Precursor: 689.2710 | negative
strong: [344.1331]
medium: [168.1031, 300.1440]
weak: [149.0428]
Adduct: [2M-H]-
Formula: C19H23NO3S
Rdbe: 9
Smiles: O=C(O)C1CCN(C(=O)C2CCSc3ccccc32)C2CCCC12
Instrument: Bruker timsTOF Pro 2
Collision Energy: 20/40/60 eV combined
Ccs: 260.5
